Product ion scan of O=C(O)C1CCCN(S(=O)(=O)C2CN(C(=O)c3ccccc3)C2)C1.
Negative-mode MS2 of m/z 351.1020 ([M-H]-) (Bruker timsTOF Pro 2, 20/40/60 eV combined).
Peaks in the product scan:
[351.102,69] (C16H19N2O5S-)
[307.112,100] (C15H19N2O3S-)
[243.151,34]
[175.088,5]
[160.076,2] (C10H10NO-)
[148.044,8] (C5H10NO2S-)
[120.045,4] (C7H6NO-)
